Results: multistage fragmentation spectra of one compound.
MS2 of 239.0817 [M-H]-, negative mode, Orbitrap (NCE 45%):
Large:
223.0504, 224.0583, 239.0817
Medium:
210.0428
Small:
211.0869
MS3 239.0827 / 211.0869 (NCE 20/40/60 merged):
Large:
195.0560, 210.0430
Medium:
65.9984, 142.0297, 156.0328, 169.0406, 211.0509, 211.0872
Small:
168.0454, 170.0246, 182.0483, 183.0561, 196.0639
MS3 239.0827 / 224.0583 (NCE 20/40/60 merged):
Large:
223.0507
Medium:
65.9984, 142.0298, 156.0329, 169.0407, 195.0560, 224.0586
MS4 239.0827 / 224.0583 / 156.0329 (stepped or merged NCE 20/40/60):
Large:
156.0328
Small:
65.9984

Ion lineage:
C14H11N2O2-, minus CO gives C13H11N2O-
C14H11N2O2-, minus CH3 gives C13H8N2O2-
FORMULA	C14H12N2O2
SMILES	c1cccc2c1C(=O)C(=O)c1[nH]c(C(C)C)nc1-2
